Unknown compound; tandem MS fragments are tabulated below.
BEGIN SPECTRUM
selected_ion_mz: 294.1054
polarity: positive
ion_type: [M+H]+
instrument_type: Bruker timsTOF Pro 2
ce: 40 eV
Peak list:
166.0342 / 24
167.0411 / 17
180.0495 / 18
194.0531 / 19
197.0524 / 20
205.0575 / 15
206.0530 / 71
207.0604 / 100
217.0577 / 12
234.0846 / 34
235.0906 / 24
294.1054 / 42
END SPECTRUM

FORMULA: C14H13F2N3O2
SMILES: COC(=O)C1CCCN1c1ncnc2cc(F)c(F)cc12
